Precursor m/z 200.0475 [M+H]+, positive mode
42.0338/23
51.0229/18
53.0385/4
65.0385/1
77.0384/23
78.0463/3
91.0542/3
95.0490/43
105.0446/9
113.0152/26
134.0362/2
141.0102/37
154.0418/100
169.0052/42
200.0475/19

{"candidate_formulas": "C9H10ClNO2 (+1.1 ppm), C8H10NO3P (+2.0 ppm), C6H11ClFNO3 (-4.7 ppm); 5 CHNOPSFCl formulas within 5 ppm", "formula": "C9H10ClNO2", "fragments": "169.0052 C8H6ClO2+; 154.0418 C8H9ClN+; 141.0102 C7H6ClO+", "class": "Carboxylic acids and derivatives", "smiles": "CNC(C(=O)O)c1ccccc1Cl", "instrument": "Orbitrap ID-X, MSn scans merged into one pseudo-MS2", "collision_energy": "stepped or merged NCE 20/30/40/60"}
